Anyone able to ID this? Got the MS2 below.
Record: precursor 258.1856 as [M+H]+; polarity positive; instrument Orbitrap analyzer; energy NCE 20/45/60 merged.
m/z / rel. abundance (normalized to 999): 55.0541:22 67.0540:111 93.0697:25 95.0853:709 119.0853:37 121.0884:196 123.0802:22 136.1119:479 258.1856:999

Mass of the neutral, [M+H]+ basis: 258.1856 - 1.0073 = 257.1783 Da
With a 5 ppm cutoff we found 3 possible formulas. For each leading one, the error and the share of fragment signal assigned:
C17H23NO +1.4 ppm, 100%
C7H21F2N7O +3.0 ppm, 46%
C14H24FNO2 -3.0 ppm, 98%
Coverage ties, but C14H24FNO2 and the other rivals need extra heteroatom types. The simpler C17H23NO is right (+1.4 ppm; RDBE 7).
Peak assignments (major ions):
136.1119 C9H14N+, loss of C8H10O
121.0884 C8H11N+, loss of C9H13O
119.0853 C9H11+, loss of C8H13NO
95.0853 C7H11+, loss of C10H13NO
67.0540 C5H7+, loss of C12H17NO
Fragment-to-structure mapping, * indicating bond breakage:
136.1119 *Nc1c(C)cc(C)cc1C
119.0853 *c1c(C)cc(C)cc1C
95.0853 *C1CC2CCC1C2
67.0540 *C1CCC(*)C1
Any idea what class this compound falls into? Prenol lipids / Monoterpenoids
Identified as Cc1cc(C)c(NC(=O)C2CC3CCC2C3)c(C)c1 (molecular formula C17H23NO).
